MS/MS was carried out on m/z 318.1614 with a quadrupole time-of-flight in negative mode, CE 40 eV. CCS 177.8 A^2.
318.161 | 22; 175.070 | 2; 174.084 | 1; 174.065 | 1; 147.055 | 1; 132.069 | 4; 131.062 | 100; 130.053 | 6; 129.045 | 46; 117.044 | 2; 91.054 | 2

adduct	[M-H]-
neutral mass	319.1685
formula	C20H21N3O
smiles	CC1(NC(=O)Cc2c[nH]c3ncccc23)CCCc2ccccc21
